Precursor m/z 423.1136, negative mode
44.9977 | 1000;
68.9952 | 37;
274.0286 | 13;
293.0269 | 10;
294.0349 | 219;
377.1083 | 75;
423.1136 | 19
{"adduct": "[M+HCOO]-", "candidate_formulas": "C16H21ClF2N2O4 (-1.0 ppm), C11H18F4N4O6 (-2.2 ppm), C16H27Cl2F3S (-2.3 ppm), C17H16F6N2O (-3.4 ppm), C13H22ClF3N2O5 (-4.1 ppm); 68 CHNOPSFCl formulas within 5 ppm", "formula": "C17H16F6N2O", "fragments": "377.1083 C17H15F6N2O-; 68.9952 CF3-", "class": "Quinolines and derivatives / 4-quinolinemethanols", "smiles": "OC(c1cc(C(F)(F)F)nc2c(C(F)(F)F)cccc12)C1CCCCN1", "name": "mefloquine", "instrument": "Orbitrap ID-X", "collision_energy": "stepped or merged NCE 15/20/60"}
